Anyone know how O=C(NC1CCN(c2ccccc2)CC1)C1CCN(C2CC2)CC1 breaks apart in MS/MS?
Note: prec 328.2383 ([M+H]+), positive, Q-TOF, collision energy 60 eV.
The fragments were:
77.0398[44] <C6H5+>
79.0559[30] <C6H7+>
80.0508[27] <C5H6N+>
82.0668[49] <C5H8N+>
91.0551[31] <C7H7+>
94.0661[37] <C6H8N+>
96.0815[45] <C6H10N+>
104.0504[76] <C7H6N+>
106.0661[100] <C7H8N+>
117.0577[16] <C8H7N+>
118.0660[65] <C8H8N+>
119.0736[31] <C8H9N+>
120.0809[24] <C8H10N+>
122.0969[25] <C8H12N+>
124.1128[81] <C8H14N+>
132.0817[73] <C9H10N+>
134.0975[30] <C9H12N+>
152.1076[91] <C9H14NO+>
158.0976[32] <C11H12N+>
160.1127[68] <C11H14N+>
